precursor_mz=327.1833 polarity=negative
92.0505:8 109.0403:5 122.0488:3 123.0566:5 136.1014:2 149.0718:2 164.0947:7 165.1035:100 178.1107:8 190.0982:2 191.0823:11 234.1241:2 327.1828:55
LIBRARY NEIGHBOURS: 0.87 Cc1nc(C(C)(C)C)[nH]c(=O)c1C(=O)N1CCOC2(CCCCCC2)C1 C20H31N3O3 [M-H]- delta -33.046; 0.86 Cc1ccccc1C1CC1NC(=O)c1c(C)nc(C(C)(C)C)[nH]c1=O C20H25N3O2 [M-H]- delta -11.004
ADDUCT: [M-H]-
CANDIDATE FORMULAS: C9H26FN8O2P (+1.6 ppm), C18H24N4O2 (+2.0 ppm), C17H29ClN2O2 (-3.6 ppm), C15H28ClF3N2 (+3.9 ppm), C14H30ClFN2O3 (-7.1 ppm); 29 CHNOPSFCl formulas within 10 ppm
FORMULA: C18H24N4O2
FRAGMENTS: 191.0823 C10H11N2O2-; 165.1035 C9H13N2O-; 164.0947 C9H12N2O-; 109.0403 C5H5N2O-; 92.0505 C6H6N-
SMILES: Cc1nc(C(C)(C)C)[nH]c(=O)c1C(=O)NCCNc1ccccc1
NAME: 2-tert-butyl-4-methyl-6-oxo-N-[2-(phenylamino)ethyl]-1,6-dihydropyrimidine-5-carboxamide
INSTRUMENT: Bruker timsTOF Pro 2
COLLISION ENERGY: 40 eV
CCS: 189.6
